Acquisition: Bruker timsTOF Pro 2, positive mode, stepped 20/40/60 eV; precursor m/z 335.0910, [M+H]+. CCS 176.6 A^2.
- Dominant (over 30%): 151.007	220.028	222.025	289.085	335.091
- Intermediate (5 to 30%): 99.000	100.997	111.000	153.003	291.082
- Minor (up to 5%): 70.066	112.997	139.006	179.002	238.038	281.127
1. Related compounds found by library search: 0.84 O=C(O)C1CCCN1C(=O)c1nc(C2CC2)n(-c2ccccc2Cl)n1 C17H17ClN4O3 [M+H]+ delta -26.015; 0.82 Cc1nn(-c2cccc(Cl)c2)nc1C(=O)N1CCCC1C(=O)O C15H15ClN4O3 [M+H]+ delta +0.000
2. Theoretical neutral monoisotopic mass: 334.0833
3. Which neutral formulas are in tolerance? C15H15ClN4O3 (+1.4 ppm), C10H20F2N2O4S2 (+1.4 ppm), C10H20FO9P (+2.5 ppm), C11H19N4O4PS (-8.2 ppm); 99 CHNOPSFCl formulas within 10 ppm
4. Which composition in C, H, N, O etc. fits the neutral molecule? C15H15ClN4O3
5. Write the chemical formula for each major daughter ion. 289.085 C14H14ClN4O+; 220.028 C10H7ClN3O+; 111.000 C6H4Cl+
6. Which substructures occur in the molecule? carboxylic acid, amide, benzene ring, pyrrolidine, aryl chloride
7. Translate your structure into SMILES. Cc1nc(C(=O)N2CCCC2C(=O)O)nn1-c1ccc(Cl)cc1
